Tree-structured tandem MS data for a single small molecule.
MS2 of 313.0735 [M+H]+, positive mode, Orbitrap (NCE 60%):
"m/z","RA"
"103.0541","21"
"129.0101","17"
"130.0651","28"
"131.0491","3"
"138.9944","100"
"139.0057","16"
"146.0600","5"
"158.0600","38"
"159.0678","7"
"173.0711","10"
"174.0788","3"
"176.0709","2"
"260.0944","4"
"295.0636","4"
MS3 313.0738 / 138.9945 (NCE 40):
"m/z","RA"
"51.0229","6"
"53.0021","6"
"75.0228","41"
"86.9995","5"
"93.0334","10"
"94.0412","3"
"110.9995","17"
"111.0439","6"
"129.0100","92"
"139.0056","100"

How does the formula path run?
C17H14ClN2O2+, minus C10H10N2O gives C7H4ClO+
Elemental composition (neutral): C17H13ClN2O2
Top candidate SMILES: O=C(NCc1cncc(-c2ccco2)c1)c1cccc(Cl)c1
